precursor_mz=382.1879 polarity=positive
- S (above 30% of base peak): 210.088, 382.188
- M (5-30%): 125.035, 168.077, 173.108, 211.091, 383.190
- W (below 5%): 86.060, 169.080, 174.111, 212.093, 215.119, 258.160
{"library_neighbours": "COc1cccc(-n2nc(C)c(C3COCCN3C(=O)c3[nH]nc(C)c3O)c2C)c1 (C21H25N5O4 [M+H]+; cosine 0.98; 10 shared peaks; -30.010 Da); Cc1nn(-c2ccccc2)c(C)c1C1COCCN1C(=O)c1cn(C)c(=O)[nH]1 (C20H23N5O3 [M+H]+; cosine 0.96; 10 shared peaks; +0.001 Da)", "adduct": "[M+H]+", "formula": "C20H23N5O3", "rdbe": "12", "smiles": "C1CN(C(=O)c2[nH]nc(C)c2O)C(c2c(C)nn(-c3ccccc3)c2C)CO1", "instrument": "Bruker timsTOF Pro 2", "collision_energy": "20 eV", "ccs": "195.3"}
